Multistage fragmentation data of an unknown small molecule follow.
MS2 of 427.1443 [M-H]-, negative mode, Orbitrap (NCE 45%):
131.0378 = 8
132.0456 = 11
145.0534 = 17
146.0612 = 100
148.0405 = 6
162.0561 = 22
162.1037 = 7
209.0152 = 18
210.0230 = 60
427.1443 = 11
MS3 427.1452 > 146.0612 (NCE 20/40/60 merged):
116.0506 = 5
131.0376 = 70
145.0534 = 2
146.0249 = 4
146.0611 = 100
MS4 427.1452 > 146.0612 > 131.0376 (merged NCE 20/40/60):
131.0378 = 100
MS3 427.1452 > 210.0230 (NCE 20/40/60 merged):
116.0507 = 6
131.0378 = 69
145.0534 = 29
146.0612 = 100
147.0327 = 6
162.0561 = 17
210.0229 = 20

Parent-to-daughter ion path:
C21H23N4O4S- -(C12H15N3O3S)-> C9H8NO- -(CH3)-> C8H5NO-
C21H23N4O4S- -(C12H15N3O)-> C9H8NO3S-
Question: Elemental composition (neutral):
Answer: C21H24N4O4S
Question: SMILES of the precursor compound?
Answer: CN1C(=O)Cc2cc(S(=O)(=O)CCC(=O)N3CCN(c4ccccn4)CC3)ccc21
Question: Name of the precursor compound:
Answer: 1-METHYL-5-{3-OXO-3-[4-(PYRIDIN-2-YL)PIPERAZIN-1-YL]PROPANESULFONYL}-2,3-DIHYDRO-1H-INDOL-2-ONE
